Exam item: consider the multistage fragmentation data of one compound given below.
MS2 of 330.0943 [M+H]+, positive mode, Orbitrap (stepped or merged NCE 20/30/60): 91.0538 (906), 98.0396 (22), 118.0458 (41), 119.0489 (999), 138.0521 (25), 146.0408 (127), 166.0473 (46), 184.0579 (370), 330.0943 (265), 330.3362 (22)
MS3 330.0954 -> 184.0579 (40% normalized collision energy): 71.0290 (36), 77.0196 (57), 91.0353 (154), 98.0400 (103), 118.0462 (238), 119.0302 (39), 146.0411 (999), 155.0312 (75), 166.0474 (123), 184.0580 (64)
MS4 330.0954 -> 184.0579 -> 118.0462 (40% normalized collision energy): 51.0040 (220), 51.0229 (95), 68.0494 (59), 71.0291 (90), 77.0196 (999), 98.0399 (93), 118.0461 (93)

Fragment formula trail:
C15H15F3NO4+ -(C9H6O2)-> C6H9F3NO2+ -(CH3FO2)-> C5H6F2N+
formula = C15H14F3NO4
smiles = O=C(C1COc2ccccc21)N1CCC(C(=O)O)(C(F)(F)F)C1
name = 1-(2,3-dihydro-1-benzofuran-3-carbonyl)-3-(trifluoromethyl)pyrrolidine-3-carboxylic acid
